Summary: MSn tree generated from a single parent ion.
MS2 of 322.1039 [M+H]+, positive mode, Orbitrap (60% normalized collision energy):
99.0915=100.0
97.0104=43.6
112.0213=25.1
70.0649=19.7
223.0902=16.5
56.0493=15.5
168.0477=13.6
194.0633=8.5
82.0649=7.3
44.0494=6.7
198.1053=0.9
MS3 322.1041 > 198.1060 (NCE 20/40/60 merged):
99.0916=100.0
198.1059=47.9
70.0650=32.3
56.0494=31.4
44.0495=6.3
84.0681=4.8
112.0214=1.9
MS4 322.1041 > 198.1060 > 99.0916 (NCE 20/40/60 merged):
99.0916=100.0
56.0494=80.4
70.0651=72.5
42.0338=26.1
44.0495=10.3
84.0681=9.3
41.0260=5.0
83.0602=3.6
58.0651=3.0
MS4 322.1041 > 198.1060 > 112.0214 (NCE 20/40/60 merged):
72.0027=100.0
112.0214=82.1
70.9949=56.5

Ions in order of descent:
C15H20N3OS2+ -(C6H4OS)-> C9H16N3S+ -(C4H5NS)-> C5H11N2+
C15H20N3OS2+ -(C6H4OS)-> C9H16N3S+ -(C4H10N2)-> C5H6NS+
Predicted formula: C15H19N3OS2. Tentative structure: Cc1csc(CN2CCN(C(=O)Cc3cccs3)CC2)n1.
